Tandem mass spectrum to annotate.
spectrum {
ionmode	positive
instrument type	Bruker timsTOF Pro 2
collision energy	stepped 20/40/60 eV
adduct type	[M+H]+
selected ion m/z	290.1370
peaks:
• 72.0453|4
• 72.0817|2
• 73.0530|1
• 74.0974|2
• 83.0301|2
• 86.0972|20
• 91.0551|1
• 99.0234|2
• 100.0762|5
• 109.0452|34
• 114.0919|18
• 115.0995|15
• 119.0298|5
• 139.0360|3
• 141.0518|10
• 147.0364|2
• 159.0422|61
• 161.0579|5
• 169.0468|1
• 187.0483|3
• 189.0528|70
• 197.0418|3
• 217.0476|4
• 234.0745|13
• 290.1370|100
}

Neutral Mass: 289.1290
Precursor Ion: C14H19F3NO2+
Fragments: 189.0528 C9H8F3O+; 159.0422 C8H6F3+; 115.0995 C6H13NO+; 114.0919 C6H12NO+; 86.0972 C5H12N+
Formula: C14H18F3NO2
Rdbe: 5
Groups: amide, benzene ring, trifluoromethyl
Smiles: Cc1cc(C(F)(F)F)ccc1OCC(=O)NCC(C)C
